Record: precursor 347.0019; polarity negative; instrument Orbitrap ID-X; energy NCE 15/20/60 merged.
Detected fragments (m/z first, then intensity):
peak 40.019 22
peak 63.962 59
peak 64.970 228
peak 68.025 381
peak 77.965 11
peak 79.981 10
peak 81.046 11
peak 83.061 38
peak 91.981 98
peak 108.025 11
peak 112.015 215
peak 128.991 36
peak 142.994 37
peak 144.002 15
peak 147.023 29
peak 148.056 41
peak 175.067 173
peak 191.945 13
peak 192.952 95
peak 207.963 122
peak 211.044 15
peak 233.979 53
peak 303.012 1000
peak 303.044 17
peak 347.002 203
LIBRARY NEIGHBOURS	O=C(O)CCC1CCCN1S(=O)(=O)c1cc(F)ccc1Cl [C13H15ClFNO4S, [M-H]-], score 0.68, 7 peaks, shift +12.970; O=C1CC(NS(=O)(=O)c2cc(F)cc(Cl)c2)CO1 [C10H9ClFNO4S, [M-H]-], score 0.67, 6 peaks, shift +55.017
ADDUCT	[M-H]-
NEUTRAL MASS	348.0095
CANDIDATE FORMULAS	C7H15Cl2N6O2PS (0.0 ppm), C11H10ClFN4O4S (-1.0 ppm), C11H12N2O7S2 (+1.7 ppm), C14H9ClN4O3S (+2.3 ppm), C10H8N2O12 (+4.2 ppm); 73 CHNOPSFCl formulas within 5 ppm
FORMULA	C11H10ClFN4O4S
SMILES	O=C(O)c1cn(CCNS(=O)(=O)c2ccc(F)c(Cl)c2)nn1
